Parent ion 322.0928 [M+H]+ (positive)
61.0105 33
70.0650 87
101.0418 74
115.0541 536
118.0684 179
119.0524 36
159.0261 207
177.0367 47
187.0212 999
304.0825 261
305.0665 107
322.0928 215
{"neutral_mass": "321.0857", "formula": "C16H19NO2S2", "neutral_losses": "H3N (ammonia) to 305.0665, H2O (water) to 304.0825", "groups": "amide, alcohol, thioether, benzene ring, thiophene", "smiles": "c1sccc1-c1ccc(C(=O)NCC(O)CCSC)cc1", "instrument": "Orbitrap ID-X, MSn scans merged into one pseudo-MS2", "collision_energy": "merged NCE 15/20/30/40/60"}
